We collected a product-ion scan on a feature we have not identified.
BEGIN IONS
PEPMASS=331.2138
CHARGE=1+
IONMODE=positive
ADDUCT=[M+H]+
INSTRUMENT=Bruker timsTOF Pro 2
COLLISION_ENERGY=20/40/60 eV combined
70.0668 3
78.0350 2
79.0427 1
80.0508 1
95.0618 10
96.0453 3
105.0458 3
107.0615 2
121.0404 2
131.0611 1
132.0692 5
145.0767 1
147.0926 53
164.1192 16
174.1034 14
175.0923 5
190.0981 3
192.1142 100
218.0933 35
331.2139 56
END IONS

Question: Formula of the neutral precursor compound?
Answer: C18H26N4O2
Question: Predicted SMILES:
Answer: C(=O)(NC1CCCC(C)C1)NC1CCCN(c2cccnc2)C1=O
